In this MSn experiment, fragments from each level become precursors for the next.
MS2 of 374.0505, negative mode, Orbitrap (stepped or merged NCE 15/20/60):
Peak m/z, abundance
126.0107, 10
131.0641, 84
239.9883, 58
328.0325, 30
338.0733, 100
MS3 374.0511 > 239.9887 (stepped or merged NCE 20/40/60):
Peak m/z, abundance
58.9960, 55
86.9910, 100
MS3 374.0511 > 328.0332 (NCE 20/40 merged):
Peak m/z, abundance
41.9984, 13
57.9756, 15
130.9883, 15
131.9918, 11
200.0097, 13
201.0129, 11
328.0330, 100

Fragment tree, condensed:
C15H18Cl2N3O2S- -(C5H11ClN2)-> C10H7ClNO2S-
C15H18Cl2N3O2S- -(H2N2O)-> C15H16Cl2NOS-
Adduct	[M+Cl]-
Formula	C15H18ClN3O2S
Smiles	CCN=C1SC(C(=O)Nc2ccc(Cl)cc2)CC(=O)N1CC
Name	(2Z)-N-(4-chlorophenyl)-3-ethyl-2-(ethylimino)-4-oxo-1,3-thiazinane-6-carboxamide
